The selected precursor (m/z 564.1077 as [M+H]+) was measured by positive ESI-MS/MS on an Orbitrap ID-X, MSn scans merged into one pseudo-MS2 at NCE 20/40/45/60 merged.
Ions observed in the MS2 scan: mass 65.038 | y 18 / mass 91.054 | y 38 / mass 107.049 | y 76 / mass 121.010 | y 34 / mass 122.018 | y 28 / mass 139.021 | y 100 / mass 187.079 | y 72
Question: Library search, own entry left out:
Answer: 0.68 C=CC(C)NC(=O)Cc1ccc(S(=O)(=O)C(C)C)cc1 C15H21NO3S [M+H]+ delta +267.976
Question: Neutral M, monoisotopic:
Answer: 563.1001
Question: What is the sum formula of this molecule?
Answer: C25H20F7NO4S
Question: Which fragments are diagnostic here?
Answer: 91.054 = benzyl/tropylium
Question: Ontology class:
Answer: Biphenyls and derivatives
Question: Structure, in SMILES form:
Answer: CCS(=O)(=O)c1ccc(CC(=O)Nc2ccc(-c3ccc(C(O)(C(F)(F)F)C(F)(F)F)cc3F)cc2)cc1
